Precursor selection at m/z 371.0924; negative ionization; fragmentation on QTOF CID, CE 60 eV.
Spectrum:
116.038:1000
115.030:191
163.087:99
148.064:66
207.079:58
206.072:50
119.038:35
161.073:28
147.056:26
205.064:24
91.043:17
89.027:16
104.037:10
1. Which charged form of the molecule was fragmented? [M-H]-
2. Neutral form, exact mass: 372.1005
3. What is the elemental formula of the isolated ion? C16H15N6O3S-
4. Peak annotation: 163.087 C9H11N2O-
5. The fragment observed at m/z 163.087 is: C9H11N2O-
6. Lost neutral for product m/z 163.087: C7H4N4O2S
7. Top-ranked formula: C16H16N6O3S
8. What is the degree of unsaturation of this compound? 12
9. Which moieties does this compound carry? amide; aniline nitrogen; sulfonamide; benzene ring
10. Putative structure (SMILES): CN(C)C(=O)c1ccc(NS(=O)(=O)c2cccc(-n3cnnn3)c2)cc1
